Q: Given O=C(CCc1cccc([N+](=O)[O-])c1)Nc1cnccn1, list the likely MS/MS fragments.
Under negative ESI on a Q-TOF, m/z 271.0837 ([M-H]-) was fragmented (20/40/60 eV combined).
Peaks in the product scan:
<pre>
[271.084:92] = C13H11N4O3-
[228.078:15]
[210.068:6]
[176.036:13] = C9H6NO3-
[159.033:2]
[150.056:14] = C8H8NO2-
[146.037:2]
[137.036:12]
[133.041:4] = C7H5N2O-
[94.041:100] = C4H4N3-
</pre>
CCS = 163.0
